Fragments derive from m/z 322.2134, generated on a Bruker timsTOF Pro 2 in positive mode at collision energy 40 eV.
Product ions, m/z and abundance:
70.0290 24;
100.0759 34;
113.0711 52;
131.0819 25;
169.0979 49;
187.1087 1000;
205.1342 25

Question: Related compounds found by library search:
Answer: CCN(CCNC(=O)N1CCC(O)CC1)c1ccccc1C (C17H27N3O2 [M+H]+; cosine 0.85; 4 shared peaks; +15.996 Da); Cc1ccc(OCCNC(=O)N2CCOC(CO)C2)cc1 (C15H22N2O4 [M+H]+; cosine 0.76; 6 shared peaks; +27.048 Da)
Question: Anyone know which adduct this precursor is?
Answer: [M+H]+
Question: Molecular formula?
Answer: C17H27N3O3
Question: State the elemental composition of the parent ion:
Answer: C17H28N3O3+
Question: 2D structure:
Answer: CCN(CCNC(=O)N1CCOCC1CO)c1ccccc1C
